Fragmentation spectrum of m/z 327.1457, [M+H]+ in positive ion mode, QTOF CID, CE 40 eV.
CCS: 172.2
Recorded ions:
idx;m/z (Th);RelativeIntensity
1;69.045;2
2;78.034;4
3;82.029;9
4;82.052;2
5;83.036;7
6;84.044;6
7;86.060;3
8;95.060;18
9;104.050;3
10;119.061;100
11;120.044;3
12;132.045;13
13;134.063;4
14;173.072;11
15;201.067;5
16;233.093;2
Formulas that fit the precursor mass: C14H27FO3S2 (-0.4 ppm), C10H18N10OS (-0.5 ppm), C17H18N4O3 (+1.6 ppm); 46 CHNOPSFCl formulas within 10 ppm. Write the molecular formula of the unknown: C17H18N4O3. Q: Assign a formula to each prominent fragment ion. 173.072 C10H9N2O+, 132.045 C8H6NO+, 119.061 C7H7N2+, 95.060 C5H7N2+, 82.029 C4H4NO+. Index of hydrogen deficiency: 11. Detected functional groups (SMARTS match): amide; methoxy; nitrile; benzene ring; pyrrolidine; imidazole. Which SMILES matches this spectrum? COC1CC(c2ncc[nH]2)N(C(=O)COc2ccccc2C#N)C1.
